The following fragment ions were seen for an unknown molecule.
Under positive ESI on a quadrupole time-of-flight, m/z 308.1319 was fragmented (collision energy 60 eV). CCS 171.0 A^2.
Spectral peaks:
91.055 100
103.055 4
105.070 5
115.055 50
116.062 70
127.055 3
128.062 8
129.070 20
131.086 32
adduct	[M+H]+
precursor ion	C16H22NO3S+
fragments	116.062 C9H8+; 115.055 C9H7+; 91.055 C7H7+
formula	C16H21NO3S
groups	amide; benzene ring
smiles	Cc1cccc(C2(C(=O)NC3CCS(=O)(=O)C3C)CC2)c1
